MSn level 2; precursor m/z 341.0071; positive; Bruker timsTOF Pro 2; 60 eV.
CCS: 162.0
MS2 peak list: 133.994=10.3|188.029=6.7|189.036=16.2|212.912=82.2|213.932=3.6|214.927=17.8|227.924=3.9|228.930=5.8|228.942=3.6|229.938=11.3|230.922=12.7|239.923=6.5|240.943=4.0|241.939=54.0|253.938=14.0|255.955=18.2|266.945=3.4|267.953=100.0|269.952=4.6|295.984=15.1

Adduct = [M+H]+
Precursor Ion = C12H14BrN4OS+
Formula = C12H13BrN4OS
Groups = amide; aniline nitrogen; piperidine; thiophene; pyrimidine; aryl bromide
Smiles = NC(=O)C1CCCN(c2ncc3scc(Br)c3n2)C1
